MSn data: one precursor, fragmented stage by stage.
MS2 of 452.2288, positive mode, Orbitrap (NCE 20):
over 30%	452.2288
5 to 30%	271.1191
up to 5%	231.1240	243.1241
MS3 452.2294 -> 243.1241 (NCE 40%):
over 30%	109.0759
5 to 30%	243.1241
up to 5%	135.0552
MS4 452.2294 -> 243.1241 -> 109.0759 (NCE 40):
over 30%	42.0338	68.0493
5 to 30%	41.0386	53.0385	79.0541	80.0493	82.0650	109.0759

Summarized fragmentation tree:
C24H30N5O4+ -(C11H15NO3)-> C13H15N4O+ -(C7H6N2O)-> C6H9N2+
Q: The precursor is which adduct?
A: [M+H]+
Q: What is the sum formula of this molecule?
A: C24H29N5O4
Q: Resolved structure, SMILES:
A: COc1ccc(CCNC(=O)Cn2c(-n3nc(C)cc3C)nc3c(c2=O)CCC3)cc1OC
